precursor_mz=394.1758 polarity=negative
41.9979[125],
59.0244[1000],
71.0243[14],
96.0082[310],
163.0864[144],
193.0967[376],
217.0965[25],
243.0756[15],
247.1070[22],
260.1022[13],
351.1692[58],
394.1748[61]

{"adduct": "[M-H]-", "formula": "C22H25N3O4", "smiles": "O=C(CC1NC(=O)N(CCc2ccccc2)C1=O)NC(CO)Cc1ccccc1", "instrument": "Orbitrap ID-X", "collision_energy": "NCE 20"}
